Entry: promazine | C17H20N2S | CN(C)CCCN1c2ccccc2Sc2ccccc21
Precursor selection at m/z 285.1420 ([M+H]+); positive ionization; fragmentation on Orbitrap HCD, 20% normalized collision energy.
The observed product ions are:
58.0649	19	C3H8N+
86.0960	100	C5H12N+
212.0531	3	C13H10NS+
240.0841	2	C15H14NS+
285.1424	22	C17H21N2S+
